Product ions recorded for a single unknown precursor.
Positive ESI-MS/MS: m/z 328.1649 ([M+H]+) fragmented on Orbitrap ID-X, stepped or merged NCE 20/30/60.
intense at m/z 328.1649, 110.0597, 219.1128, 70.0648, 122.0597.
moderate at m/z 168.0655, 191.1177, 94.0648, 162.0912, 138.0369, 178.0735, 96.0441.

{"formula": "C18H21N3O3", "smiles": "Cc1ccc(OC2CCN(C(=O)c3noc4c3CCCC4)C2)nc1"}
